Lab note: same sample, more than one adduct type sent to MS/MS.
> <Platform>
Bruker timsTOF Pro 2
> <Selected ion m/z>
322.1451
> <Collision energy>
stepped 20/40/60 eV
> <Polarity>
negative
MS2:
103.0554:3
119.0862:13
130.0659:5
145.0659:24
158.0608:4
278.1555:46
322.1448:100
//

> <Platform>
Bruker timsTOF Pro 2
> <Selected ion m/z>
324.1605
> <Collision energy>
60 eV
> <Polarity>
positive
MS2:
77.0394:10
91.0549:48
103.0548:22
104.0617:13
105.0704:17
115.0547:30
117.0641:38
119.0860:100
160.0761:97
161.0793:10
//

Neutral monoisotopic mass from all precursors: 323.1524 from 322.1451 as [M-H]-; 323.1532 from 324.1605 as [M+H]+.
{"formula": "C20H21NO3", "fragments": "from the [M-H]- precursor, 278.1555 C19H20NO-; 158.0608 C10H8NO-; 145.0659 C10H9O-; 130.0659 C9H8N-; 119.0862 C9H11-", "smiles": "Cc1ccc(CC(=O)N2CCc3cccc(C(=O)O)c3C2)cc1C"}
